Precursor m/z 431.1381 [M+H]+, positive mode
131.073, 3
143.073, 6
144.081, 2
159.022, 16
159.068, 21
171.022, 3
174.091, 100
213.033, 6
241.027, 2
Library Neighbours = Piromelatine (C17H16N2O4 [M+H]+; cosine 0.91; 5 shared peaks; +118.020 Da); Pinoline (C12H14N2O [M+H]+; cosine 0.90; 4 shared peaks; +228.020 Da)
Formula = C20H22N4O5S
Fragments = 213.033 C8H9N2O3S+; 174.091 C11H12NO+; 159.068 C10H9NO+; 143.073 C10H9N+
Groups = carboxylic acid; amide; methoxy; benzene ring; indole; thiazole
Smiles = COc1ccc2[nH]cc(CCNC(=O)c3sc(NC(=O)CCC(=O)O)nc3C)c2c1
Name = EiM08-26631
Instrument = Orbitrap ID-X
Collision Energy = 60% (normalized)
